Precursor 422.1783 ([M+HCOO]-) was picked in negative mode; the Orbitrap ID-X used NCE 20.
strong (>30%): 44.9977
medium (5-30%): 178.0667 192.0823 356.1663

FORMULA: C21H25F2NO3
PRECURSOR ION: C22H26F2NO5-
SMILES: CC(CC(=O)NCC(O)c1ccc(OC(C)C)cc1)c1ccc(F)cc1F
